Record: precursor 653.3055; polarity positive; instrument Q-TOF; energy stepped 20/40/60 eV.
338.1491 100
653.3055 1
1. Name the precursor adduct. [2M+Na]+
2. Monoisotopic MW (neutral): 315.1583
3. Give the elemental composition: C17H21N3O3
